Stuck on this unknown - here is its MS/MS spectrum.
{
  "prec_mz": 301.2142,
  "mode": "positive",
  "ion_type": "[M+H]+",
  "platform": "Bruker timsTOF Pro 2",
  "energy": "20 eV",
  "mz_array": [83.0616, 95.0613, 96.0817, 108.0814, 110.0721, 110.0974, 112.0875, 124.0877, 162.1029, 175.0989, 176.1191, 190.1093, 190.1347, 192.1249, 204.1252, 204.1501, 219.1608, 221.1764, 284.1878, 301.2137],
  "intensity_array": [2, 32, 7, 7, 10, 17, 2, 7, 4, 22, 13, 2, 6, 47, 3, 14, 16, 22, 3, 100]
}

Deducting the [M+H]+ adduct from the precursor gives 301.2142 - 1.0073 = 300.2069 Da.
Accurate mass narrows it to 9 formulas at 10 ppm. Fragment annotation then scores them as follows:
C13H25FN6O -1.5 ppm, 46%
C16H24N6 +2.3 ppm, 100%
C15H28N2O4 +6.7 ppm, 74%
Formula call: C16H24N6 | +2.3 ppm | RDBE 8
Breaking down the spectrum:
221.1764 C12H21N4+, loss of C4H4N2
219.1608 C12H19N4+, loss of C4H6N2
204.1501 C12H18N3+, loss of C4H7N3
192.1249 C9H14N5+, loss of C7H11N
176.1191 C10H14N3+, loss of C6H11N3
175.0989 C9H11N4+, loss of C7H14N2
110.0974 C7H12N+, loss of C9H13N5
110.0721 C5H8N3+, loss of C11H17N3
95.0613 C5H7N2+, loss of C11H18N4
Each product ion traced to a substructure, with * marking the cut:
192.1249 *N(Cc1cc[nH]n1)Cc1nccn1C
110.0974 *C1CC12CCNCC2
95.0613 *Cc1nccn1C
The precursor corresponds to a C16H24N6 species with structure Cn1ccnc1CN(Cc1cc[nH]n1)C1CC12CCNCC2.
